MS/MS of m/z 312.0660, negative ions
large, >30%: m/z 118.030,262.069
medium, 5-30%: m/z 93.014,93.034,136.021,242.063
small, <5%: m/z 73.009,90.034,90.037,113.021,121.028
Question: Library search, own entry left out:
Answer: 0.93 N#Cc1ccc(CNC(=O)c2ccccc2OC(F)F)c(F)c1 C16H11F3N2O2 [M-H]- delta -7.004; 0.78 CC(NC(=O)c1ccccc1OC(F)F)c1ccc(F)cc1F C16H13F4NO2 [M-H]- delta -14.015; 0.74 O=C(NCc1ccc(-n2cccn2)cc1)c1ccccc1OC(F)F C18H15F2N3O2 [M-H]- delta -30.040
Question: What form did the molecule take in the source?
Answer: [M-H]-
Question: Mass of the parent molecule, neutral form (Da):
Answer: 313.0726
Question: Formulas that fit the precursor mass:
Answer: C15H11F4NO2 (+2.2 ppm), C9H16ClF4NO4 (+9.2 ppm), C14H13F2NO5 (-9.3 ppm); 62 CHNOPSFCl formulas within 10 ppm
Question: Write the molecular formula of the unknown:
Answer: C15H11F4NO2
Question: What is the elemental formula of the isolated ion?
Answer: C15H10F4NO2-
Question: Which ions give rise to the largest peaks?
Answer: 262.069 C14H10F2NO2-; 242.063 C14H9FNO2-; 136.021 C7H3FNO-; 118.030 C7H4NO-; 93.034 C6H5O-
Question: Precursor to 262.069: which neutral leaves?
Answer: CF2
Question: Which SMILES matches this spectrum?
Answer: O=C(NCc1ccc(F)cc1F)c1ccccc1OC(F)F
Question: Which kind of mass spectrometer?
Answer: Bruker timsTOF Pro 2
Question: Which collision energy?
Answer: 20/40/60 eV combined
Question: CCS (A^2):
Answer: 174.0
